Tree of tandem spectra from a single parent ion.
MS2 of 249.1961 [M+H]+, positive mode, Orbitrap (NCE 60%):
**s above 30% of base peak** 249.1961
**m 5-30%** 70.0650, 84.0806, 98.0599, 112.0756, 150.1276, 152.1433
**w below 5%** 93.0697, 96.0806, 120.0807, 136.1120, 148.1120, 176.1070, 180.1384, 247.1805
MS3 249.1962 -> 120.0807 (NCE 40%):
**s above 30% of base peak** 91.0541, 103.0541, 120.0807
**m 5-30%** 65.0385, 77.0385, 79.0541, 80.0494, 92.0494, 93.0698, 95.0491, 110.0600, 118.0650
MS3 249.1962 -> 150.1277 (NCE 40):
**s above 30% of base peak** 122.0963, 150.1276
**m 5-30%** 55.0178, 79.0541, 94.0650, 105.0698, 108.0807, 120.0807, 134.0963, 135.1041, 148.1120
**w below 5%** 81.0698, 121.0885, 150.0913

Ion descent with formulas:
C15H25N2O+ -(C7H15NO)-> C8H10N+
C15H25N2O+ -(C5H9NO)-> C10H16N+
Q: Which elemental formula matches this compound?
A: C15H24N2O
Q: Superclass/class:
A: Lupin alkaloids / Matrine alkaloids
Q: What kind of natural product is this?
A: Alkaloids; Lysine alkaloids; Quinolizidine alkaloids
Q: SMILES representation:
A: O=C1CCCC2C3CCCN4CCCC(CN12)C34
Q: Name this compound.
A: Sophoridine
